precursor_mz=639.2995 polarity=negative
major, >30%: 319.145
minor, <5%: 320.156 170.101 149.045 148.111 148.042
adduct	[2M-H]-
neutral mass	320.1525
formula	C20H20N2O2
rdbe	12
smiles	CN(Cc1ccc2ccccc2c1)C(=O)NCc1cccc(O)c1
instrument	Bruker timsTOF Pro 2
collision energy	40 eV
ccs	246.3
